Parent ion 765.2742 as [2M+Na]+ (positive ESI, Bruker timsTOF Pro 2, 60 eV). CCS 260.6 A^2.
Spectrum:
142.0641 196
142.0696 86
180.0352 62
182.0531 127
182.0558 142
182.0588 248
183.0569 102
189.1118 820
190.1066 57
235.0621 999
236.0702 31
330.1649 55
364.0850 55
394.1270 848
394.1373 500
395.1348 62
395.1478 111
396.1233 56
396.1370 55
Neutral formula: C18H21N5O2S. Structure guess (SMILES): c1(CS(=O)(=O)NC2CCCn3nc(CC)nc32)cccc2cccnc12.
